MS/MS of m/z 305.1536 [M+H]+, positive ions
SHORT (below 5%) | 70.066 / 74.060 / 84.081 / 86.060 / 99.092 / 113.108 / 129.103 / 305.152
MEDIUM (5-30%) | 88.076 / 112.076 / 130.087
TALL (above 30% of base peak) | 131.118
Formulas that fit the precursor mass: C13H24N2O4S (+2.1 ppm), C14H20N6S (-2.3 ppm), C11H21FN6OS (-6.0 ppm), C15H22F2O4 (-7.5 ppm), C13H25ClN4S (-8.3 ppm); 29 CHNOPSFCl formulas within 10 ppm. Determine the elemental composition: C13H24N2O4S. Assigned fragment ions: 131.118 C6H15N2O+, 112.076 C6H10NO+, 88.076 C4H10NO+. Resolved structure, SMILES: C1CN(CCO)CCN1C(=O)CS(=O)(=O)C1CCCC1. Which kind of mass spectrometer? Bruker timsTOF Pro 2. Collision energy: 40 eV. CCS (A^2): 167.2.
